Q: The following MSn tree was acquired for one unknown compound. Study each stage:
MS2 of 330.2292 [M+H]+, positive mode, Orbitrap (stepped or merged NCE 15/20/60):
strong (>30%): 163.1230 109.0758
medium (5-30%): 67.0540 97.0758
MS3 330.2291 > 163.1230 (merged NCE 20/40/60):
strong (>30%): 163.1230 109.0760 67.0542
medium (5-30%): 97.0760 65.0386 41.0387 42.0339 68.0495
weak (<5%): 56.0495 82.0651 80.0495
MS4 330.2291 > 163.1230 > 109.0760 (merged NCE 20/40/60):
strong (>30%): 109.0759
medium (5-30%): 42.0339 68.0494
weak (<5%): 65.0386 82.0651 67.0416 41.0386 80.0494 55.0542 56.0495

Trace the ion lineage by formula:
C18H28N5O+ -(C8H13N3O)-> C10H15N2+ -(C4H6)-> C6H9N2+
Which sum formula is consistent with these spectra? C18H27N5O
Propose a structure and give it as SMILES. Cc1noc(C2CCN(Cc3cn(C)nc3C3CCCC3)CC2)n1
